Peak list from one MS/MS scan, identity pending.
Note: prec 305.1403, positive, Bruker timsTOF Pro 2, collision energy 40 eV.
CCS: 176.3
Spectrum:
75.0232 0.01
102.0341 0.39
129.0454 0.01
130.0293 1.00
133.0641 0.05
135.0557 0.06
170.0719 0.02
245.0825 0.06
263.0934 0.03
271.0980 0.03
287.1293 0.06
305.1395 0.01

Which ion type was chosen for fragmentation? [M+H]+
Which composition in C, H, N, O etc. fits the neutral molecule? C18H16N4O
Compound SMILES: CCCn1c(NC(=O)c2ccc(C#N)cc2)nc2ccccc21
